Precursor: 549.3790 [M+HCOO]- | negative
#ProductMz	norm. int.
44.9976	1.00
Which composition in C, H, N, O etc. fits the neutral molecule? C31H52O5. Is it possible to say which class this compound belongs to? Lipids and lipid-like molecules > Prenol lipids. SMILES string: COC(C)(C)C(O)C(O)CC(C)C1=C2CC(O)C3C4(C)CCC(=O)C(C)(C)C4CCC3(C)C2(C)CC1. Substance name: 25-MethoxyalisolA. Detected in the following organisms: Alisma plantago-aquatica. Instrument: Orbitrap ID-X. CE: NCE 30%.
